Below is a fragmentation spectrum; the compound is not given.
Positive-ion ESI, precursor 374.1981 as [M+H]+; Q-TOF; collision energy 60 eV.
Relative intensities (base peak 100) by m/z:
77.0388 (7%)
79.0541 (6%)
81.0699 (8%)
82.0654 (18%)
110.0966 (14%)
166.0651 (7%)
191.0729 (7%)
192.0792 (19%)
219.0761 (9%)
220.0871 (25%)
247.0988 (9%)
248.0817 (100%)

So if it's [M+H]+, the molecule itself is 374.1981 - 1.0073 = 373.1908 Da.
Formula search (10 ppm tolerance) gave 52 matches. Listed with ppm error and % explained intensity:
C22H23N5O +1.5 ppm, 96%
C14H24F5N5O +1.9 ppm, 83%
C14H27N7O3S +3.3 ppm, 82%
Selected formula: C22H23N5O (error +1.5 ppm, RDBE 14).
Breaking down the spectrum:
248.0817 C15H10N3O+, loss of C7H14N2
247.0988 C15H11N4+, loss of C7H13NO
220.0871 C14H10N3+, loss of C8H14N2O
110.0966 C7H12N+, loss of C15H12N4O
82.0654 C5H8N+, loss of C17H16N4O
81.0699 C6H9+, loss of C16H15N5O
79.0541 C6H7+, loss of C16H17N5O
77.0388 C6H5+, loss of C16H19N5O; phenyl
Fragment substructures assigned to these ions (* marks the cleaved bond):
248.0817 *C(=O)c1cn(-c2ccccc2)nc1-c1cccnc1
220.0871 *c1cn(-c2ccccc2)nc1-c1cccnc1
110.0966 *C1CN2CCC1CC2
82.0654 *C1CCN(*)CC1
So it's C1C(NC(=O)c2cn(-c3ccccc3)nc2-c2cccnc2)C2CCN1CC2, which fits C22H23N5O.
